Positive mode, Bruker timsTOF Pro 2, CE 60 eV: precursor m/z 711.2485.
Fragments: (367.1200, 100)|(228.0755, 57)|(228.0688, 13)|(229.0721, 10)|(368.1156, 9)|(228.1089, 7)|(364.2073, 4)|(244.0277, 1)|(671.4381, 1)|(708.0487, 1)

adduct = [2M+Na]+
neutral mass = 344.1307
formula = C17H20N4O2S
fragments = 367.1200 C17H20N4NaO2S+
smiles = CC(NC(=O)c1cccc(N2CCNC2=O)c1)c1sc(C)nc1C
